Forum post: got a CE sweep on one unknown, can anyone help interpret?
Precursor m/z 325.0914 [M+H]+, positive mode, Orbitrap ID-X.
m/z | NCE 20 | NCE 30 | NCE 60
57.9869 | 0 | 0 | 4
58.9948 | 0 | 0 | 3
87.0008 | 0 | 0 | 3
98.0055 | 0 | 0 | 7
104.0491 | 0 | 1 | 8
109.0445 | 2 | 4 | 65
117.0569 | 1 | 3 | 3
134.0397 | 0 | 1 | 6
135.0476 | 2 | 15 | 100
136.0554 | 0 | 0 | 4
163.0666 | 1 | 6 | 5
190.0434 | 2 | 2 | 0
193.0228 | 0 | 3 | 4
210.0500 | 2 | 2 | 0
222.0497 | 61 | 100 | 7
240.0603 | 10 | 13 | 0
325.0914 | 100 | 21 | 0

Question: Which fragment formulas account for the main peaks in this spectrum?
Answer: 222.0497 C10H9FN3S+, 109.0445 C7H6F+
Question: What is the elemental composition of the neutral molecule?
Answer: C17H13FN4S
Question: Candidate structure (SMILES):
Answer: Fc1ccc(Cc2nc3n(n2)N=C(c2ccccc2)CS3)cc1
